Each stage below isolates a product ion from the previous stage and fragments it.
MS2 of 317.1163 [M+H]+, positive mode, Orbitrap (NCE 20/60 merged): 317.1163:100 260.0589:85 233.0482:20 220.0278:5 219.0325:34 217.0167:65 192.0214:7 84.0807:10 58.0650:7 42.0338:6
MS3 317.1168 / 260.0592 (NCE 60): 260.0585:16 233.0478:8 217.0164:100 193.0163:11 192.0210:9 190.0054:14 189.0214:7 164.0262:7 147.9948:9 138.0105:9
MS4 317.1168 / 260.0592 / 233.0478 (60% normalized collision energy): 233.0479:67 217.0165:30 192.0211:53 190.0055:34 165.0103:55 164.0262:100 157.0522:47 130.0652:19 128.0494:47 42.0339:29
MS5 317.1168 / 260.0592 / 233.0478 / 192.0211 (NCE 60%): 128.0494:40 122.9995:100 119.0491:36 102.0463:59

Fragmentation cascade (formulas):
C16H18ClN4O+, minus C3H7N gives C13H11ClN3O+, minus CHN gives C12H10ClN2O+, minus C2H3N gives C10H7ClNO+
Neutral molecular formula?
C16H17ClN4O
What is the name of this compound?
H4 Receptor antagonist 1
Translate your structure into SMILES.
Cc1nc(N2CCN(C)CC2)c2oc3ccc(Cl)cc3c2n1
